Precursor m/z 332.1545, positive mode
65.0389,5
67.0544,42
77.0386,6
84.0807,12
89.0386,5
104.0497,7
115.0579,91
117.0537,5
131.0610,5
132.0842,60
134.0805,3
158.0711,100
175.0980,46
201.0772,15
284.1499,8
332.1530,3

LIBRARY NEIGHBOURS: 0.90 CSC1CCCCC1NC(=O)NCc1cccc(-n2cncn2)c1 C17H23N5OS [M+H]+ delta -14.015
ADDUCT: [M+H]+
CANDIDATE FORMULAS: C16H21N5OS (+1.6 ppm), C13H28ClFNO3P (-2.2 ppm), C14H23FN3O3P (+3.4 ppm), C16H18FN5O2 (+8.4 ppm); 43 CHNOPSFCl formulas within 10 ppm
FORMULA: C16H21N5OS
FRAGMENTS: 175.0980 C9H11N4+, 158.0711 C9H8N3+, 132.0842 C6H14NS+, 115.0579 C6H11S+, 67.0544 C5H7+
DIAGNOSTIC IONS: 77.0386 = phenyl
SMILES: c1c(CNC(=O)NC2CCCC2SC)cccc1-n1cncn1
INSTRUMENT: Bruker timsTOF Pro 2
COLLISION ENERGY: stepped 20/40/60 eV
CCS: 176.1
